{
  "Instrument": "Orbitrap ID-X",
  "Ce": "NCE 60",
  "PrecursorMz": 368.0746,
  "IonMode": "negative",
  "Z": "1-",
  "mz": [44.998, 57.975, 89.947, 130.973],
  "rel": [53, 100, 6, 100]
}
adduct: [M+HCOO]-
neutral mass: 323.0762
precursor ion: C15H18N3O4S2-
formula: C14H17N3O2S2
rdbe: 8
groups: amide, thioether, benzene ring
smiles: CCOc1ccc(NC(=O)CCSc2nnc(C)s2)cc1
